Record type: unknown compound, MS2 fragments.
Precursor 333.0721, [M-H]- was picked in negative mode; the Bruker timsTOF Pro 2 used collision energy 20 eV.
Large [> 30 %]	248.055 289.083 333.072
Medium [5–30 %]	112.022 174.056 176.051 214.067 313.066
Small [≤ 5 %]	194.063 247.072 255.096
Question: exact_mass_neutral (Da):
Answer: 334.0787
Question: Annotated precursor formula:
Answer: C16H14FN2O3S-
Question: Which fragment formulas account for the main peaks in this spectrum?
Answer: 313.066 C16H13N2O3S-; 289.083 C15H14FN2OS-; 176.051 C10H7FNO-; 174.056 C10H8NO2-; 112.022 C5H6NS-
Question: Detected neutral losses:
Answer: FH (hydrogen fluoride) to 313.066; CO2 (carbon dioxide) to 289.083
Question: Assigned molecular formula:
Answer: C16H15FN2O3S
Question: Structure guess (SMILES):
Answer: Cc1nc(CC(=O)N2CCc3c(F)ccc(C(=O)O)c3C2)cs1
